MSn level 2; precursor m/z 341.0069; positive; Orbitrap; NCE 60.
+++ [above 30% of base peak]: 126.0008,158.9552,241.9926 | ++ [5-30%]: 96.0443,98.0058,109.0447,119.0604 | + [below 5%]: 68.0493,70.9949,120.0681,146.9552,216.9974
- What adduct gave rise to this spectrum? [M+H]+
- What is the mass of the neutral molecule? 339.9993
- What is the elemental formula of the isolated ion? C12H14BrN4OS+
- Dominant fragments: 241.9926 C8H9BrN3O+; 158.9552 C4H4BrN2+; 126.0008 C5H4NOS+; 98.0058 C4H4NS+; 96.0443 C5H6NO+
- Which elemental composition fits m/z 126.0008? C5H4NOS+
- Product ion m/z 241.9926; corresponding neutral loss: C4H5NS
- What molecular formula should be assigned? C12H13BrN4OS
- double_bond_equivalents: 8
- Structural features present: amide, pyrazole, thiazole, aryl bromide
- Any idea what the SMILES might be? C1C(Cn2cc(Br)cn2)CN1C(=O)c1scnc1C
